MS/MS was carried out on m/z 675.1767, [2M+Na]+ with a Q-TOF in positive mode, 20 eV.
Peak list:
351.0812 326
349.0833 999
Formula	C17H15ClN4O
Rdbe	12
